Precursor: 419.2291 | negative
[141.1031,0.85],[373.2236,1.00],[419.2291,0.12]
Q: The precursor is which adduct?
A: [M+HCOO]-
Q: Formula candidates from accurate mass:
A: C20H30N4O3 (-2.4 ppm), C13H30N10OS (-4.2 ppm), C17H31FN4O4 (-5.4 ppm), C15H30N6O5 (+8.4 ppm); 34 CHNOPSFCl formulas within 10 ppm
Q: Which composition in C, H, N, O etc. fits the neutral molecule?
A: C20H30N4O3
Q: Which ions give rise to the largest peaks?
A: 373.2236 C20H29N4O3-, 141.1031 C7H13N2O-
Q: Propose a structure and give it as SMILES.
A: COc1ccccc1N1CCC(CNC(=O)N2CCCC(CC(N)=O)C2)C1
Q: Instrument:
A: Bruker timsTOF Pro 2
Q: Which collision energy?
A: 20/40/60 eV combined
Q: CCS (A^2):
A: 203.4
